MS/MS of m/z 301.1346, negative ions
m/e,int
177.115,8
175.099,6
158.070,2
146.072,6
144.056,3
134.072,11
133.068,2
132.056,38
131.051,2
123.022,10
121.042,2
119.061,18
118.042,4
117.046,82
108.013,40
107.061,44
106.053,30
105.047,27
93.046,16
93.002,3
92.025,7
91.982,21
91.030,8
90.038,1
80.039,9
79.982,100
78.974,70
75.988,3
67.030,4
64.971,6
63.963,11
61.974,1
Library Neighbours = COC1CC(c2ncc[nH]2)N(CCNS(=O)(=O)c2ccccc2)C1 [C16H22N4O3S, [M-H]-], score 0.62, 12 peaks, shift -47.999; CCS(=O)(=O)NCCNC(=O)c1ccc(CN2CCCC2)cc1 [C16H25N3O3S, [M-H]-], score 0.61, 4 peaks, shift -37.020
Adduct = [M-H]-
Formula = C12H22N4O3S
Smiles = CCS(=O)(=O)NCCN1CC(OC)CC1c1ncc[nH]1
Instrument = Bruker timsTOF Pro 2
Collision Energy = 60 eV
Ccs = 168.6
